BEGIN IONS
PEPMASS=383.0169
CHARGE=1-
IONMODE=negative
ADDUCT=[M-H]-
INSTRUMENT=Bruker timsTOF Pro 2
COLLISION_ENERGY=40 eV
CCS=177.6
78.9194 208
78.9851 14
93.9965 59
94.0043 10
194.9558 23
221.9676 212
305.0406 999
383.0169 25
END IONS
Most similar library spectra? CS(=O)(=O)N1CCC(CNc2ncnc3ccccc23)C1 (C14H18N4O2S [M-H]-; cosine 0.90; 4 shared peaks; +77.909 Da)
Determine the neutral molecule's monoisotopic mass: 384.0256
What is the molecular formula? C14H17BrN4O2S
Diagnostic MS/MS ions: 78.9194 = bromide
Give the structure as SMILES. CS(=O)(=O)N1CCCC(Nc2ncnc3ccc(Br)cc23)C1
